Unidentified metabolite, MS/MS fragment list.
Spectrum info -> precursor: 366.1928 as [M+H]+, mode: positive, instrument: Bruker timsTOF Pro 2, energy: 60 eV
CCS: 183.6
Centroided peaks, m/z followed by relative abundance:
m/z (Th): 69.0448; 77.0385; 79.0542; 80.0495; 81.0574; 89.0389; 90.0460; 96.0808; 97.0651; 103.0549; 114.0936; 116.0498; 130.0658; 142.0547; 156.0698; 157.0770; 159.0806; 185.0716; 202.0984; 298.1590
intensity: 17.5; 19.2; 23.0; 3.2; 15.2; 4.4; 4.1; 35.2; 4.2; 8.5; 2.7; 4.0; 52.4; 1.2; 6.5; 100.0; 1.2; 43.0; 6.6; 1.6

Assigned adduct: [M+H]+. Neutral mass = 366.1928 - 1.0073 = 365.1855 Da.
Formula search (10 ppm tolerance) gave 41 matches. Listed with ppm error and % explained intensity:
C20H23N5O2 +1.0 ppm, 99%
C15H24ClN9 +3.3 ppm, 99%
C18H22F3N5 +7.6 ppm, 99%
C15H21F2N9 -9.0 ppm, 99%
Peak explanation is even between C20H23N5O2 and C15H24ClN9. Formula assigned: C20H23N5O2 (+1.0 ppm, RDBE 12).
Interpretation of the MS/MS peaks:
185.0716 C11H9N2O+, loss of C9H15N3O
157.0770 C10H9N2+, loss of C10H15N3O2
130.0658 C9H8N+, loss of C11H16N4O2
103.0549 C8H7+, loss of C12H17N5O2
96.0808 C6H10N+, loss of C14H14N4O2
81.0574 C5H7N+, loss of C15H17N4O2
79.0542 C6H7+, loss of C14H17N5O2
77.0385 C6H5+, loss of C14H19N5O2; phenyl
69.0448 C3H5N2+, loss of C17H19N3O2
Proposed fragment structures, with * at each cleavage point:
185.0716 *C(=O)Cc1ccc(-n2ccnc2)cc1
157.0770 *Cc1ccc(-n2ccnc2)cc1
79.0542 *c1ccc(*)cc1
77.0385 *c1ccc(*)cc1
Record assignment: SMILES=C(C(=O)NC1CC(Cn2ccnc2)CC1O)c1ccc(-n2ccnc2)cc1; formula=C20H23N5O2
